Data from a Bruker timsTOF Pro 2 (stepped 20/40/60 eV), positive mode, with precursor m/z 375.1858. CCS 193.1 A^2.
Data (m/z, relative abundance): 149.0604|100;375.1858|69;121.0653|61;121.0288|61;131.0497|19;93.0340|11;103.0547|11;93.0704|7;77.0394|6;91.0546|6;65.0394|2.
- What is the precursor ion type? [M+H]+
- Exact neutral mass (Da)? 374.1776
- What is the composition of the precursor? C19H27N4O2S+
- Which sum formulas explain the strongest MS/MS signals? 149.0604 C9H9O2+, 131.0497 C9H7O+, 121.0653 C8H9O+, 121.0288 C7H5O2+, 93.0340 C6H5O+
- Looking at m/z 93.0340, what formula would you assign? C6H5O+
- Seeing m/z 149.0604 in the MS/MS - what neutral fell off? C10H18N4S
- Which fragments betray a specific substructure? 77.0394 = phenyl
- Top-ranked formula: C19H26N4O2S
- Calc. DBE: 9
- Groups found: amide, aniline nitrogen, benzene ring, piperazine
- Give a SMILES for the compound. CCOc1ccccc1C(=O)N1CCN(c2nnc(C(C)(C)C)s2)CC1
